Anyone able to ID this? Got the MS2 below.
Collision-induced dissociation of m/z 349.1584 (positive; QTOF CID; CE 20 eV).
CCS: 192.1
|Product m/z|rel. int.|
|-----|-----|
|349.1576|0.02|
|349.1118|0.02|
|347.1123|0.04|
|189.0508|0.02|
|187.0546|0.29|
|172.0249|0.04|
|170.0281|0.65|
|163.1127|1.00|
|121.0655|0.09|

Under [M+H]+, neutral M equals 349.1584 - 1.0073 = 348.1511 Da.
Taking C18H24N2O3S from the 67 candidates at 10 ppm (+1.0 ppm error, RDBE 8).
Reading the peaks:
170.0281 C7H8NO2S+, loss of C11H17NO
163.1127 C11H15O+, loss of C7H10N2O2S
121.0655 C8H9O+, loss of C10H16N2O2S
Result: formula C18H24N2O3S, SMILES c1ccc(C(C)NC(=O)CCn2c(C)csc2=O)cc1OC(C)C
